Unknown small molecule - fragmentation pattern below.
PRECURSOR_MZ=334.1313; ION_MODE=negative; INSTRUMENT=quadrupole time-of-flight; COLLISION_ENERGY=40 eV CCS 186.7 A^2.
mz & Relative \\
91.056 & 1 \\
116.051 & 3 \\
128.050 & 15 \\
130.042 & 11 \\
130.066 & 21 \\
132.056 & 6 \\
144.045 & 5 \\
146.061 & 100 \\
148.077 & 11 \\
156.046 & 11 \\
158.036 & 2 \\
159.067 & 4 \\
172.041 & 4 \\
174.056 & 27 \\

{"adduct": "[M-H]-", "precursor_ion": "C18H16N5O2-", "formula": "C18H17N5O2", "rdbe": "13", "groups": "alcohol, urea, benzene ring, pyridine, pyrazole", "smiles": "O=C(Nc1cnn(-c2ccccn2)c1)NC1c2ccccc2CC1O", "name": "3-(2-hydroxy-2,3-dihydro-1H-inden-1-yl)-1-[1-(pyridin-2-yl)-1H-pyrazol-4-yl]urea"}
